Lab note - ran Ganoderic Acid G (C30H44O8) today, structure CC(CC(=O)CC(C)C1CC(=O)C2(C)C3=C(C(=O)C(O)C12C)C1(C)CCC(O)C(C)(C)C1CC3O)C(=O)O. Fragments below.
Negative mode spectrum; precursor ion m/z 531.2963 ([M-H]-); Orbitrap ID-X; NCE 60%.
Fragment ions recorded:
[85.0288,10];[207.1381,14];[237.1485,10];[249.1485,12];[265.1434,100];[287.1643,11];[301.1797,50];[303.1957,16]
